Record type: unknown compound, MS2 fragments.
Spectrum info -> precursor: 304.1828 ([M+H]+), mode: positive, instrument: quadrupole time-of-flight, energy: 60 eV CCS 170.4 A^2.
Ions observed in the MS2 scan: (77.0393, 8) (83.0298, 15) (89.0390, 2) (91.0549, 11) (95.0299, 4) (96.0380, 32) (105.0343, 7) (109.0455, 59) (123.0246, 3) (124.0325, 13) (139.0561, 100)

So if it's [M+H]+, the molecule itself is 304.1828 - 1.0073 = 303.1755 Da.
formula_candidates=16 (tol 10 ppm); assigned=C17H22FN3O; error=+2.7 ppm; rdbe=8
Taking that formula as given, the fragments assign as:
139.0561 C8H8FO+, loss of C9H15N3
123.0246 C7H4FO+, loss of C10H19N3
109.0455 C7H6F+, loss of C10H17N3O; fluorobenzyl
105.0343 C7H5O+, loss of C10H18FN3
96.0380 C6H5F+, loss of C11H18N3O
95.0299 C6H4F+, loss of C11H19N3O
83.0298 C5H4F+, loss of C12H19N3O
Fragment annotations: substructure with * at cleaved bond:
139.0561 *Cc1cccc(OC)c1F
123.0246 *c1cccc(OC)c1F
109.0455 *Cc1cccc(*)c1F
105.0343 *c1cccc(OC)c1*
Pretty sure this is COc1cccc(CN2CCCC(n3cc(C)cn3)C2)c1F - formula checks out as C17H22FN3O.
